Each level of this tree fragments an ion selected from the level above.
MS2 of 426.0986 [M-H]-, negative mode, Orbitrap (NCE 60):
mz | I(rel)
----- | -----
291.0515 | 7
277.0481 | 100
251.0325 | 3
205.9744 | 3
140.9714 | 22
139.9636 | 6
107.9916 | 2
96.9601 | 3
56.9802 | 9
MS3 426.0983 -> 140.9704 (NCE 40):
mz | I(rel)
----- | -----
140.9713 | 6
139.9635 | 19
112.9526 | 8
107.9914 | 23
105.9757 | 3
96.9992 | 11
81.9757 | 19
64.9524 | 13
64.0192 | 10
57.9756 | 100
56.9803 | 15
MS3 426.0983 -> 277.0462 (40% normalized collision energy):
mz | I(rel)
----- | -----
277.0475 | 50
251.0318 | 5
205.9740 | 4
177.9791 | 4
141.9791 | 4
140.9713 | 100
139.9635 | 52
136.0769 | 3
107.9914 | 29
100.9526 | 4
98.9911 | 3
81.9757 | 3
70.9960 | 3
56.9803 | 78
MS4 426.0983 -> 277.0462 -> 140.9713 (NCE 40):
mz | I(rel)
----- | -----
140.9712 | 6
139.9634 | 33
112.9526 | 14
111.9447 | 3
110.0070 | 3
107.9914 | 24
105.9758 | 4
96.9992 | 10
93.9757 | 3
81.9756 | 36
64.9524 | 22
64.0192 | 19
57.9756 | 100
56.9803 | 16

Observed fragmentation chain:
C18H24N3O3S3- -(C5H11NO2S)-> C13H13N2OS2-
{"formula": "C18H25N3O3S3", "name": "4-[4-METHYL-5-(PYRROLIDINE-1-CARBONYL)-1,3-THIAZOL-2-YL]-N-(2-METHYLBUTAN-2-YL)THIOPHENE-2-SULFONAMIDE", "smiles": "CCC(C)(C)NS(=O)(=O)c1cc(-c2nc(C)c(C(=O)N3CCCC3)s2)cs1"}
